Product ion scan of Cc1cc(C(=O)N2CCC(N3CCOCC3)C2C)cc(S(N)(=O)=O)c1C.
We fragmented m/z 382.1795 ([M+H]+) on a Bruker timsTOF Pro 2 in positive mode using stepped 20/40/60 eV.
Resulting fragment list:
# INTENSE
212.0388, 382.1813
# MODERATE
103.0555, 131.0503, 149.0066, 154.1240, 166.0096, 167.0170, 195.0122, 295.1123
# FAINT
119.0504, 136.0770, 139.0221, 354.1493
CCS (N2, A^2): 194.1
